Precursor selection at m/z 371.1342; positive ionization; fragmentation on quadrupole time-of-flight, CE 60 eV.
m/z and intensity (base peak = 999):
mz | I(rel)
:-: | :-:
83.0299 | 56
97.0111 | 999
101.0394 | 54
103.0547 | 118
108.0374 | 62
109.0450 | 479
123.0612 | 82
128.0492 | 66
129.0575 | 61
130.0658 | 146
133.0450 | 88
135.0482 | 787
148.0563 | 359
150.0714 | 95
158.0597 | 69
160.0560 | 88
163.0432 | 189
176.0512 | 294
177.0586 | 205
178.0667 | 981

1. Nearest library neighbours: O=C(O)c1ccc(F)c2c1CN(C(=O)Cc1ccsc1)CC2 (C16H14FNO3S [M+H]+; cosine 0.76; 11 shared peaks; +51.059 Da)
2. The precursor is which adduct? [M+H]+
3. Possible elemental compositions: C13H18F4N4O4 (+1.4 ppm), C19H19FN4OS (+1.5 ppm), C21H22O4S (+8.2 ppm); 110 CHNOPSFCl formulas within 10 ppm
4. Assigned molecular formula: C19H19FN4OS
5. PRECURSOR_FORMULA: C19H20FN4OS+
6. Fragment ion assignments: 177.0586 C8H6FN4+; 109.0450 C7H6F+; 108.0374 C7H5F+; 97.0111 C5H5S+
7. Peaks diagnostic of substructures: 109.0450 = fluorobenzyl
8. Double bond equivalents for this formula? 12
9. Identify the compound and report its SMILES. Cc1cc(F)ccc1-n1cc(C(=O)N2CCC(c3ccsc3)CC2)nn1
